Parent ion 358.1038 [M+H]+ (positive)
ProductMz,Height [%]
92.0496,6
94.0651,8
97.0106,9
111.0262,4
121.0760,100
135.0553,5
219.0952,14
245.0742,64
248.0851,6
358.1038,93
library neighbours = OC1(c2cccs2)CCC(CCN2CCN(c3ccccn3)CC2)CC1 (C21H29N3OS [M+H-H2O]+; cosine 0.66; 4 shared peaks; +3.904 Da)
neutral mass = 357.0970
formula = C18H19N3OS2
smiles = c1csc(CCN(Cc2cccnc2)C(=O)NCc2cccs2)c1
instrument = Orbitrap ID-X
collision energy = 20% (normalized)
